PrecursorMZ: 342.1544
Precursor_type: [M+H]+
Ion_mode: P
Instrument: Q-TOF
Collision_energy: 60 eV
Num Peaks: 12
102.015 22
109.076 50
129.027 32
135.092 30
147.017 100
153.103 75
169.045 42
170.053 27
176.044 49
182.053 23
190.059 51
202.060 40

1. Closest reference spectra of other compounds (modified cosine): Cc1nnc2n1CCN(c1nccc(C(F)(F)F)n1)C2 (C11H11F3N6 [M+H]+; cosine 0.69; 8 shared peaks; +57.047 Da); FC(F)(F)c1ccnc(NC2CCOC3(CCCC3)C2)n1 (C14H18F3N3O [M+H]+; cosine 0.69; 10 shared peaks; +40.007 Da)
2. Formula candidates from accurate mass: C11H20N9O2P (-1.9 ppm), C15H18F3N5O (+2.3 ppm), C11H25FN5O2PS (+6.0 ppm), C10H21F2N7O2S (+7.5 ppm); 42 CHNOPSFCl formulas within 10 ppm
3. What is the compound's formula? C15H18F3N5O
4. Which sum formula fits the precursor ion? C15H19F3N5O+
5. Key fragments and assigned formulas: 190.059 C7H7F3N3+; 153.103 C8H13N2O+; 147.017 C5H2F3N2+
6. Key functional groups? morpholine, pyrazole, pyrimidine, trifluoromethyl
7. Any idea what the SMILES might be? Cc1cc(C)n(CC2CN(c3nccc(C(F)(F)F)n3)CCO2)n1
